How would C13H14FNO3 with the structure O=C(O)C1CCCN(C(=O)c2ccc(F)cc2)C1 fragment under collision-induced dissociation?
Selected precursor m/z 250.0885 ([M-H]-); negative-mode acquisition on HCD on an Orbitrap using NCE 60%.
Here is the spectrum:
TALL, over 30%: 95.0297 [C6H4F-] | MEDIUM, 5 to 30%: 41.9981 [CNO-]	93.0341 [C6H5O-]	129.0153 | SHORT, up to 5%: 139.0194
